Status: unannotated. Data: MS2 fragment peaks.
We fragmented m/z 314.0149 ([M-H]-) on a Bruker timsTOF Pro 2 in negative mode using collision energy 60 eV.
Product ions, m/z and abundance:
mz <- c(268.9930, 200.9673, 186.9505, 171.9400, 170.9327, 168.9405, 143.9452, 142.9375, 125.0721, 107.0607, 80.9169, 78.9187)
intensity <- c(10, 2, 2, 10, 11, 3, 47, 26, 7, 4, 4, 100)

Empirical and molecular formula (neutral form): C11H14BrN3O3
Canonical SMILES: NC(=O)C1(O)CCCN(C(=O)c2cc(Br)c[nH]2)C1
Which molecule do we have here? 1-(4-bromo-1H-pyrrole-2-carbonyl)-3-hydroxypiperidine-3-carboxamide
